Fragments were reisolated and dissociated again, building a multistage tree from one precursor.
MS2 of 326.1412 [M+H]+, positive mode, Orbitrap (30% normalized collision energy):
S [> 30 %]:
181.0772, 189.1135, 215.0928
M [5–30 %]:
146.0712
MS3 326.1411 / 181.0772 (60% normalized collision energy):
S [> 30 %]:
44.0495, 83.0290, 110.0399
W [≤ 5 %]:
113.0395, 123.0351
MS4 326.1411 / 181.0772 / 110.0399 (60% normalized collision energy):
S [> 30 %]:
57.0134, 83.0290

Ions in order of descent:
C17H17FN5O+, minus C8H7N3 gives C9H10FN2O+, minus C3H5NO gives C6H5FN+
- Formula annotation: C17H16FN5O
- Compound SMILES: n1ccccc1-c1ccn(CCNC(=O)Nc2ccc(F)cc2)n1
